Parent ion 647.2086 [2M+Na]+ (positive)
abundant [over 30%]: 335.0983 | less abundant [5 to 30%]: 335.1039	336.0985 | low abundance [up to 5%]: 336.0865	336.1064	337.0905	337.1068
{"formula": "C15H15F3N2O2", "instrument": "Bruker timsTOF Pro 2", "collision_energy": "20 eV", "ccs": "240.8"}
